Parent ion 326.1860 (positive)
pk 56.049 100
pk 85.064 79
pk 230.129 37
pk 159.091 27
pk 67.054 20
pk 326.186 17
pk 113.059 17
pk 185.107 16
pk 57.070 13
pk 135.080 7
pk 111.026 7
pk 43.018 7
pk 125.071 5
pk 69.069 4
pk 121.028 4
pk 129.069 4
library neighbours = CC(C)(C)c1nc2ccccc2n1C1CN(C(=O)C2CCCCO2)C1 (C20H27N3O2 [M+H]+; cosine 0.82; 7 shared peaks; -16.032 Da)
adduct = [M+H]+
formula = C19H23N3O2
fragments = 230.129 C13H16N3O+, 185.107 C12H13N2+, 159.091 C10H11N2+, 113.059 C6H9O2+, 85.064 C5H9O+, 67.054 C5H7+, 57.070 C4H9+, 56.049 C3H6N+
diagnostic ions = 57.070 = butyl cation
rdbe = 10
smiles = O=C(C1CCOCC1)N1CC(n2c(C3CC3)nc3ccccc32)C1
instrument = Orbitrap ID-X
collision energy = NCE 45%
